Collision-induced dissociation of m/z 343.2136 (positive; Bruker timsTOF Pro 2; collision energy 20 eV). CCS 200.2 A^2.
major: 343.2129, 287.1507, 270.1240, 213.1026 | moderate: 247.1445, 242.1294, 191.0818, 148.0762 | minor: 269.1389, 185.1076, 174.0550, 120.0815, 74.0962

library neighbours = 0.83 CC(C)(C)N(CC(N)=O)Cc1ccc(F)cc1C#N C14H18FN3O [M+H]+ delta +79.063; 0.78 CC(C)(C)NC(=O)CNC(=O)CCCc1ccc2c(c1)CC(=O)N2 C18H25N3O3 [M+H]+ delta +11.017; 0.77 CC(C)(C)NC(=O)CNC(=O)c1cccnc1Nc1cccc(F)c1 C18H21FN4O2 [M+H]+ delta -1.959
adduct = [M+H]+
formula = C19H26N4O2
fragments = 287.1507 C15H19N4O2+, 270.1240 C15H16N3O2+, 213.1026 C13H13N2O+
smiles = Cc1cc(C)n(Cc2ccc(C(=O)NCC(=O)NC(C)(C)C)cc2)n1
